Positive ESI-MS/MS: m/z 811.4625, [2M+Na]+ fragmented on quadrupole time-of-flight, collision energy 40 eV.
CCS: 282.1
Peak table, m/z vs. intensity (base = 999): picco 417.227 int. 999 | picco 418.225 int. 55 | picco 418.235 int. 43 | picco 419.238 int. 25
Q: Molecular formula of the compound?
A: C23H30N4O2
